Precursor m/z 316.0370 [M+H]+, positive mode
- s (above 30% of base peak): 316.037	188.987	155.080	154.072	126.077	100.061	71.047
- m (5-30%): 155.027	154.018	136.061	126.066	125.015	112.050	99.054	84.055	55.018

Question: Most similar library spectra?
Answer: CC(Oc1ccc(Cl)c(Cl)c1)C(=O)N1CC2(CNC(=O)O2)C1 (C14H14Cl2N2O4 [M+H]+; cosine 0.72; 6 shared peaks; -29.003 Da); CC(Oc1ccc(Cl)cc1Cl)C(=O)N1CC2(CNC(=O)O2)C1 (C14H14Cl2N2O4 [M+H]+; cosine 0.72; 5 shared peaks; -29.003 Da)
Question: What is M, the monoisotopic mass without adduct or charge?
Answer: 315.0290
Question: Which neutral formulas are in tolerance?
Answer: C14H6FN3O5 (+1.8 ppm), C11H11Cl2N5O2 (+2.4 ppm), C17H5F4NO (-3.2 ppm); 34 CHNOPSFCl formulas within 5 ppm
Question: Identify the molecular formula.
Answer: C11H11Cl2N5O2
Question: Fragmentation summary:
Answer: 188.987 C8H7Cl2O+; 155.080 C5H9N5O+; 154.072 C5H8N5O+; 126.077 C4H8N5+; 100.061 C2H6N5+
Question: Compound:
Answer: 2-(2,4-dichlorophenoxy)-N-(2-methyl-2H-tetrazol-5-yl)propanamide
Question: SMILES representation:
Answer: CC(Oc1ccc(Cl)cc1Cl)C(=O)Nc1nnn(C)n1
Question: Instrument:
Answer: Orbitrap ID-X
Question: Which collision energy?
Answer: stepped or merged NCE 20/30/60
